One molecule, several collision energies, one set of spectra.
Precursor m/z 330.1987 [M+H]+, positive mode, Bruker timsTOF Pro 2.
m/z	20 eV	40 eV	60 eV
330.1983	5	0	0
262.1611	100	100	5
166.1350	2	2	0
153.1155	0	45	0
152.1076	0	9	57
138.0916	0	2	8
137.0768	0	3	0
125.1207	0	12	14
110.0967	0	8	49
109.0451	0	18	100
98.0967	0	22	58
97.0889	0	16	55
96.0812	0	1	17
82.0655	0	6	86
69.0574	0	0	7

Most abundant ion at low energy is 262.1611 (C16H21FNO+); at high energy it is 109.0451 (C7H6F+).
Q: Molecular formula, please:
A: C19H24FN3O
Q: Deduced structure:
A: CC(Cc1cccc(F)c1)C(=O)N1CCCCC1Cn1cccn1
Q: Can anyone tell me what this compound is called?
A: 3-(3-fluorophenyl)-2-methyl-1-{2-[(1H-pyrazol-1-yl)methyl]piperidin-1-yl}propan-1-one
